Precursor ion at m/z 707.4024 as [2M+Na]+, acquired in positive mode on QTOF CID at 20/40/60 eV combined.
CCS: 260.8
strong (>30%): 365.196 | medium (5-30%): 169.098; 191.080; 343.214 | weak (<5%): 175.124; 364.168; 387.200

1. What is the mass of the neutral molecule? 342.2056
2. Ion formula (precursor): C38H52N8NaO4+
3. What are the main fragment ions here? 365.196 C19H26N4NaO2+, 191.080 C8H12N2NaO2+, 169.098 C8H13N2O2+
4. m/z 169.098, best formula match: C8H13N2O2+
5. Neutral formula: C19H26N4O2
6. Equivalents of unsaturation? 9
7. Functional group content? amide, nitrile, urea, benzene ring, pyrrolidine
8. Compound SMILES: CC(C)N(Cc1ccc(C#N)cc1)C(=O)NCCC(=O)N1CCCC1
